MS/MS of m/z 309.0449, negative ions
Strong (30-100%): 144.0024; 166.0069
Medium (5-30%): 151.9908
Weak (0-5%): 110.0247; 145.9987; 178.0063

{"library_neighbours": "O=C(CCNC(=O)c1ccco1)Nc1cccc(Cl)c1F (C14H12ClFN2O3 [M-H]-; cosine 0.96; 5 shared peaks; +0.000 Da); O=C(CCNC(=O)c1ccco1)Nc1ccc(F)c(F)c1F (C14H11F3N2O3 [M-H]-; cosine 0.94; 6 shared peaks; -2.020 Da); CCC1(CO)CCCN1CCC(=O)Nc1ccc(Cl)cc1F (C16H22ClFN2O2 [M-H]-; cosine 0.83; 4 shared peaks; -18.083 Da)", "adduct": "[M-H]-", "neutral_mass": "310.0520", "formula": "C14H12ClFN2O3", "fragments": "166.0069 C8H5ClNO-; 151.9908 C7H3ClNO-; 144.0024 C6H4ClFN-", "smiles": "O=C(CCNC(=O)c1ccco1)Nc1ccc(Cl)cc1F", "instrument": "Bruker timsTOF Pro 2", "collision_energy": "40 eV", "ccs": "168.3"}
